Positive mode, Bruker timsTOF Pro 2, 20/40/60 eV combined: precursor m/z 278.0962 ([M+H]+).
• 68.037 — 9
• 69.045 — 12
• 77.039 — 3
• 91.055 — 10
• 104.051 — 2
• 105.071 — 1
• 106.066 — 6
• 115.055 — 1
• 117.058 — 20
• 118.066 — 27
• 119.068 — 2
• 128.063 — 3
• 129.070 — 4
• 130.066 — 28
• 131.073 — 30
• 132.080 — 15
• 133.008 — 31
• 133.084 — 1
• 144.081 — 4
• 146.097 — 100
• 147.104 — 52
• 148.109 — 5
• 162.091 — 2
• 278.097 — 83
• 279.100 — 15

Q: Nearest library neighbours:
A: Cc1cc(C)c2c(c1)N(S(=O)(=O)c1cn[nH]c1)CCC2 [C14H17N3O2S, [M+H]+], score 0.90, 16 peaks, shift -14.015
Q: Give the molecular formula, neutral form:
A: C13H15N3O2S
Q: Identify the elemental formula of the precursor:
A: C13H16N3O2S+
Q: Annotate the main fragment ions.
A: 147.104 C10H13N+; 146.097 C10H12N+; 133.008 C3H5N2O2S+
Q: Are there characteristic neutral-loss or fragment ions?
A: 91.055 = benzyl/tropylium
Q: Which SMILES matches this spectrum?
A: CC1Cc2ccccc2N(S(=O)(=O)c2cn[nH]c2)C1
Q: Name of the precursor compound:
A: 3-methyl-1-(1H-pyrazole-4-sulfonyl)-1,2,3,4-tetrahydroquinoline
